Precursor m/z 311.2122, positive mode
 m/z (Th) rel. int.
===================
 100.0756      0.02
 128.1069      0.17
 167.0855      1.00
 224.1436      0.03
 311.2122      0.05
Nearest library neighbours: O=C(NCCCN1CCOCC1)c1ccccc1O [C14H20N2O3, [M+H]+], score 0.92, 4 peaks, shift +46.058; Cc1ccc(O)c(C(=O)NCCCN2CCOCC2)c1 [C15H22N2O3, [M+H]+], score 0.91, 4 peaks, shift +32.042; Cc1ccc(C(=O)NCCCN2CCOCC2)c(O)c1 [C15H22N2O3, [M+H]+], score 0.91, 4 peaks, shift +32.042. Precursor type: [M+H]+. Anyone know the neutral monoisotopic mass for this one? 310.2045. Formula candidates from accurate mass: C12H28ClFN6 (+0.4 ppm), C20H26N2O (+1.3 ppm), C17H27FN2O2 (-2.4 ppm), C10H24F2N8O (+2.6 ppm); 8 CHNOPSFCl formulas within 5 ppm. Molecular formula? C20H26N2O. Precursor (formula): C20H27N2O+. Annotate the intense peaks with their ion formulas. 167.0855 C13H11+; 128.1069 C7H14NO+. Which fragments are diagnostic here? 100.0756 = methylene-morpholinium. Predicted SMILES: c1ccc(-c2ccc(CNCCCN3CCOCC3)cc2)cc1. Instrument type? Orbitrap ID-X. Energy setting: 30% (normalized).
